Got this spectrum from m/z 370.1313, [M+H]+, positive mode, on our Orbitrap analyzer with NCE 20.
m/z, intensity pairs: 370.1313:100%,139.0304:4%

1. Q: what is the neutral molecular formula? C20H20ClN3O2
2. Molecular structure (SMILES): CCOc1ccccc1-n1ccnc(NCCc2ccc(Cl)cc2)c1=O
